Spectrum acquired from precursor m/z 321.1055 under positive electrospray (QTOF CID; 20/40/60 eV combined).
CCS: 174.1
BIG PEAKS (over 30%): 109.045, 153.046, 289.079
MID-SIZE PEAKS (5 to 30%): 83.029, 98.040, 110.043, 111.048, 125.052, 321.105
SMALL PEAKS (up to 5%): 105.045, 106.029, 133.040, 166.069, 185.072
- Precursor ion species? [M+H]+
- Neutral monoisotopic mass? 320.0972
- Precursor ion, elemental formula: C16H15F2N2O3+
- Label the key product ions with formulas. 289.079 C15H11F2N2O2+; 153.046 C7H6FN2O+; 133.040 C7H5N2O+; 125.052 C6H6FN2+; 111.048 C6H6FN+; 109.045 C7H6F+
- Suggest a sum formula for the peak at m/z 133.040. C7H5N2O+
- Which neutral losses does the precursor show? CH4O (methanol) to 289.079
- Can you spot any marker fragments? 109.045 = fluorobenzyl
- What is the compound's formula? C16H14F2N2O3
- Calc. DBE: 10
- Functional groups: amide, methoxy, carbamate, benzene ring, aryl fluoride
- SMILES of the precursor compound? COC(=O)Nc1cc(NC(=O)Cc2ccc(F)cc2)ccc1F
